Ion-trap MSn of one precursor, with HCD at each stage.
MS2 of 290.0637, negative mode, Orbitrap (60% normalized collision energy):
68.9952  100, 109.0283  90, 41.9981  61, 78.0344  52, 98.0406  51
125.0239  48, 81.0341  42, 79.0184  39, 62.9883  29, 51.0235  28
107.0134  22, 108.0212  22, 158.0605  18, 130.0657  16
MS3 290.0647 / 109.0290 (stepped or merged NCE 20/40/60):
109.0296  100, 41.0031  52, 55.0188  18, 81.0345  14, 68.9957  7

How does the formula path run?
C12H11F3NO4-, minus C6H6F3NO2 gives C6H5O2-
{"adduct": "[M-H]-", "formula": "C12H12F3NO4", "smiles": "Cc1ccc(C(=O)N2CCC(C(=O)O)(C(F)(F)F)C2)o1"}
